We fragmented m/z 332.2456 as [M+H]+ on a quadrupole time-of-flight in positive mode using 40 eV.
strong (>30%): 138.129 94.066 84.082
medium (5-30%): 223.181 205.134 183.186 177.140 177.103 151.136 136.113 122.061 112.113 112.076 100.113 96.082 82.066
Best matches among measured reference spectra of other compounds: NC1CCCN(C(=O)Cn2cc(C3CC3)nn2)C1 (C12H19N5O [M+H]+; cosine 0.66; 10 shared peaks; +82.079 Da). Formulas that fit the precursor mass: C15H30FN5O2 (-0.1 ppm), C18H29N5O (+3.4 ppm), C15H33N5OS (-6.8 ppm); 8 CHNOPSFCl formulas within 10 ppm. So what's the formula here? C18H29N5O. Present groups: amide; tertiary amine; piperidine. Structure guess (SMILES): C1CC(N2CCCCCC2)CN(C(=O)Cn2cc(C3CC3)nn2)C1.
